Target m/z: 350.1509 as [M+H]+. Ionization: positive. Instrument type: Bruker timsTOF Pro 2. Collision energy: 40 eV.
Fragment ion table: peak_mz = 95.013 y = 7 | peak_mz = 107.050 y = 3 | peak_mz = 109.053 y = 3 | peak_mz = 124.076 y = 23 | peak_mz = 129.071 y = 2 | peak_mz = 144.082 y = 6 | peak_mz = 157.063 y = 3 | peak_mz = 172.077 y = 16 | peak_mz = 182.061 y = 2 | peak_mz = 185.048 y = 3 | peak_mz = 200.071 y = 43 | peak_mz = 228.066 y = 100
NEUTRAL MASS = 349.1426
FRAGMENTS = 228.066 C13H10NO3+; 200.071 C12H10NO2+; 172.077 C11H10NO+; 144.082 C10H10N+; 95.013 C5H3O2+
FORMULA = C20H19N3O3
GROUPS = amide; benzene ring; pyridine; furan
SMILES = CCc1cnccc1NC(=O)c1ccc(C)c(NC(=O)c2ccco2)c1
